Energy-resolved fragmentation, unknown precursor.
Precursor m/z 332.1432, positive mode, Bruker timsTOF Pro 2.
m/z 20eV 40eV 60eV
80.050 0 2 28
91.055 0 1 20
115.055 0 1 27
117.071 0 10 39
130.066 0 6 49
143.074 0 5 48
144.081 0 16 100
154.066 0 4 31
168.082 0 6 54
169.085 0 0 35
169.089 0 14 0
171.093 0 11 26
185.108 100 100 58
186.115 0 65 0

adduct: [M+H]+
fragments: 186.115 C12H14N2+, 185.108 C12H13N2+, 171.093 C11H11N2+, 169.089 C12H11N+, 168.082 C12H10N+, 154.066 C11H8N+, 91.055 C7H7+, 80.050 C5H6N+
formula: C17H21N3O2S
smiles: Cc1cc(C)n(-c2ccc(CS(=O)CC(=O)NC3CC3)cc2)n1
